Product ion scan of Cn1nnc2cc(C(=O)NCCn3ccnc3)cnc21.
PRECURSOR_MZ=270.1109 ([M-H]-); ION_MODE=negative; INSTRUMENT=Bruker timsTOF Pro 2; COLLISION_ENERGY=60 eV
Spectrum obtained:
strong (>30%): 67.031 [C3H3N2-] 90.022
medium (5-30%): 91.029 [C5H3N2-]
weak (<5%): 117.044 131.024 146.036 [C7H4N3O-]
